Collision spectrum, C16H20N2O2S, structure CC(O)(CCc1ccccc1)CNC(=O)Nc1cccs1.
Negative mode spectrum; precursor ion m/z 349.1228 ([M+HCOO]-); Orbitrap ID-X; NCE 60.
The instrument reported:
41.9981  100% <CNO->; 44.9977  5%; 98.0065  12% <C4H4NS->
